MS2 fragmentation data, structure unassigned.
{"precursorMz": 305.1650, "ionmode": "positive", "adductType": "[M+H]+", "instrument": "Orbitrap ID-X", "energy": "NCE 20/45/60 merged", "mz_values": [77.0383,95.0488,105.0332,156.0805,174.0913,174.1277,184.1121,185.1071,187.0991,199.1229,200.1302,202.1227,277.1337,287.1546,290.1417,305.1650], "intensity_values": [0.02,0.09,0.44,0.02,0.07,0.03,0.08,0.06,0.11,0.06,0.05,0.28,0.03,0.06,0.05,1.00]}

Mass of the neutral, [M+H]+ basis: 305.1650 - 1.0073 = 304.1577 Da
12 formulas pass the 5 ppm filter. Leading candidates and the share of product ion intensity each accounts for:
C20H20N2O +0.5 ppm, 100%
C10H18F2N8O +1.8 ppm, 100%
C17H21FN2O2 -3.2 ppm, 100%
Tie-break: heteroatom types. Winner C20H20N2O (+0.5 ppm, RDBE 12); runner-up C10H18F2N8O needs more element kinds.
Product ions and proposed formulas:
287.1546 C20H19N2+, loss of water (H2O)
199.1229 C13H15N2+, loss of C7H6O
185.1071 C12H13N2+, loss of C8H8O
184.1121 C13H14N+, loss of C7H7NO
105.0332 C7H5O+, loss of C13H16N2; benzoyl
Likely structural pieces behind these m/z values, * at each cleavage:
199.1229 *Nc1cc2c3c(c1)c(C)c(C)n3CCC2
184.1121 *c1cc2c3c(c1)c(C)c(C)n3CCC2
105.0332 *C(=O)c1ccccc1
Compound: Cc1c(C)n2c3c(cc(NC(=O)c4ccccc4)cc13)CCC2; Formula: C20H20N2O
